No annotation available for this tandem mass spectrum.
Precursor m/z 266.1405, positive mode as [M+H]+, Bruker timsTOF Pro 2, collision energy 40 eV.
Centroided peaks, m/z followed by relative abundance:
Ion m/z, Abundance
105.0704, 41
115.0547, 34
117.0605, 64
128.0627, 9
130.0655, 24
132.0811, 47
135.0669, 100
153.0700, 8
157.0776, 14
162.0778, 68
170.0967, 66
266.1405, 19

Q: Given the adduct [M+H]+, what is the neutral mass? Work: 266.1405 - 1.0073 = 265.1332 Da.
The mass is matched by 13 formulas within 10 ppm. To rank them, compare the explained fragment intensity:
C15H15N5 +1.8 ppm, 87%
C12H16FN5O -2.5 ppm, 85%
C14H20ClN3 -5.1 ppm, 36%
Fragment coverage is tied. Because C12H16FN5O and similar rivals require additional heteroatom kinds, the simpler C15H15N5 is chosen (+1.8 ppm; RDBE 11).
Assigned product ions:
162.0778 C7H8N5+, loss of C8H8
135.0669 C6H7N4+, loss of C9H9N
132.0811 C9H10N+, loss of C6H6N4
130.0655 C9H8N+, loss of C6H8N4
115.0547 C9H7+, loss of C6H9N5
105.0704 C8H9+, loss of C7H7N5
Fragment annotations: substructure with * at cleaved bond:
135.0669 *c1ccc2nnc(C)n2n1
132.0811 *N1CCc2ccccc2C1
130.0655 *N1CCc2ccccc2C1
115.0547 *CCc1ccccc1C*
Formula C15H15N5 - structure Cc1nnc2ccc(N3CCc4ccccc4C3)nn12.
